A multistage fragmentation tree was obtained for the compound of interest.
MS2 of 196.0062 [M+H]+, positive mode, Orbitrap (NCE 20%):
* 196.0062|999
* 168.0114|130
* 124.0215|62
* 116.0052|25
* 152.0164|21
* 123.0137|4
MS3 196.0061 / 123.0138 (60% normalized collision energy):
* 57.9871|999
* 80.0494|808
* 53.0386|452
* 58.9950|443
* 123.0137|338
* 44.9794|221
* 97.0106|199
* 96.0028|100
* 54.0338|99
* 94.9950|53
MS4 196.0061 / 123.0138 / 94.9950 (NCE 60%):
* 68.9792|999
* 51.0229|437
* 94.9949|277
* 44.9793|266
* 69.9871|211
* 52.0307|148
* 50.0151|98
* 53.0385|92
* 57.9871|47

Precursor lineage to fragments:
C8H6NO3S+, minus C2HO3 gives C6H5NS+, minus CH2N gives C5H3S+
Q: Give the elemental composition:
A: C8H5NO3S
Q: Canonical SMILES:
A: O=C(O)c1cnc(-c2ccoc2)s1
Q: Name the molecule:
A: 2-(furan-3-yl)-1,3-thiazole-5-carboxylic acid
